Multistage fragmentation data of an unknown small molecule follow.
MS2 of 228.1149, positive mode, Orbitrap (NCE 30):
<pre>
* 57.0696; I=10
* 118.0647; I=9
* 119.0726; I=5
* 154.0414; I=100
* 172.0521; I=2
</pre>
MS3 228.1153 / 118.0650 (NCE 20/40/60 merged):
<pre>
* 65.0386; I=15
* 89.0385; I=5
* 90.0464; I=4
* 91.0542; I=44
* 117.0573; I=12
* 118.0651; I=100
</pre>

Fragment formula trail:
C12H19ClNO+, minus C4H11ClO gives C8H8N+
- By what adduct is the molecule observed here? [M+H]+
- Formula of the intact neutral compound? C12H18ClNO
- How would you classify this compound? Benzenoids > Benzene and substituted derivatives > Halobenzenes
- Proposed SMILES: CC(C)(C)NCC(O)c1ccccc1Cl
